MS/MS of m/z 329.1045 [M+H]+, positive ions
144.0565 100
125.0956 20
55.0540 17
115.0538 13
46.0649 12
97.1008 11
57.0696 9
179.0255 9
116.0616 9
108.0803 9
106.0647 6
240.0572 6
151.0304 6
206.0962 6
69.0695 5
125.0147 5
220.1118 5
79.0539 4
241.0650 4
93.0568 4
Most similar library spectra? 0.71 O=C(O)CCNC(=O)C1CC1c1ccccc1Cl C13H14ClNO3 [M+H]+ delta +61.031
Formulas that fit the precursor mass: C8H15ClF2N8O2 (-0.7 ppm), C18H17ClN2O2 (-1.9 ppm), C15H20O6S (-2.5 ppm); 35 CHNOPSFCl formulas within 5 ppm
So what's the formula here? C18H17ClN2O2
Exercise: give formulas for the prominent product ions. 240.0572 C15H11ClN+, 179.0255 C10H8ClO+, 151.0304 C9H8Cl+, 116.0616 C9H8+, 115.0538 C9H7+, 108.0803 C7H10N+, 106.0647 C7H8N+, 57.0696 C4H9+
Assigned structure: Cc1ccc(NC(=O)C2CC2c2ccc(Cl)cc2)cc1C(N)=O
MS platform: Orbitrap ID-X
CE: NCE 60%
